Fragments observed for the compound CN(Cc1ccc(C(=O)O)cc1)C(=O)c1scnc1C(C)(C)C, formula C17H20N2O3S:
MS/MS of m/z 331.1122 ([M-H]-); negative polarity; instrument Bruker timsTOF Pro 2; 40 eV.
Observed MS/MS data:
197.0752:11[C9H13N2OS-] 140.0537:100[C7H10NS-] 113.0427:42
